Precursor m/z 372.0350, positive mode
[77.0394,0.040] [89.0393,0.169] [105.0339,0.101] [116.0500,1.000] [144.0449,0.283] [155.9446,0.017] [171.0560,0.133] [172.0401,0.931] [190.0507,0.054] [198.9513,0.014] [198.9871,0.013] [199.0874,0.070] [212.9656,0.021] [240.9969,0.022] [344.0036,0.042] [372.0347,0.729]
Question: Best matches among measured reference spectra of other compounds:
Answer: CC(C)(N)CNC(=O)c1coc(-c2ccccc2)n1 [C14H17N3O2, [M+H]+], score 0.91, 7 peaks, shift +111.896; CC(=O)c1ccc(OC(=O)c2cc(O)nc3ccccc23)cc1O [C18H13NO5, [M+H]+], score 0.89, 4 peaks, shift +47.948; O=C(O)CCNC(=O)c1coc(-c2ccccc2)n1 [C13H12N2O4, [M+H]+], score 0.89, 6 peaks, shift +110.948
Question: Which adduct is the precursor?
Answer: [M+H]+
Question: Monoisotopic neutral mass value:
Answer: 371.0269
Question: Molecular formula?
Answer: C17H14BrN3O2
Question: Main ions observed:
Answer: 344.0036 C15H11BrN3O2+; 199.0874 C12H11N2O+; 172.0401 C10H6NO2+; 171.0560 C10H7N2O+; 144.0449 C9H6NO+; 116.0500 C8H6N+; 77.0394 C6H5+
Question: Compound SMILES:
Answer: CCN(C(=O)c1coc(-c2ccccc2)n1)c1ccc(Br)cn1
Question: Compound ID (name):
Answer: N-(5-bromopyridin-2-yl)-N-ethyl-2-phenyl-1,3-oxazole-4-carboxamide
Question: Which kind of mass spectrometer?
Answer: Bruker timsTOF Pro 2
Question: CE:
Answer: stepped 20/40/60 eV
Question: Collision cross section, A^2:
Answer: 177.4
